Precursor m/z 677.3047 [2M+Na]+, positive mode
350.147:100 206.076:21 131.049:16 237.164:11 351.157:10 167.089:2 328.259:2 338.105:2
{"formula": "C18H21N3O3", "smiles": "COc1cccc(C2CC(O)CN2C(=O)c2cc(C)nc(C)n2)c1", "instrument": "Bruker timsTOF Pro 2", "collision_energy": "60 eV", "ccs": "255.6"}
